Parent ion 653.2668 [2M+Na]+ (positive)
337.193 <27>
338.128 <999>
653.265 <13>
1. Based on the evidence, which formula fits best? C17H18FN3O2
2. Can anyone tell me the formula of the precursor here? C34H36F2N6NaO4+
3. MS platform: Bruker timsTOF Pro 2
4. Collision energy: 20 eV
5. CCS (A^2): 262.7
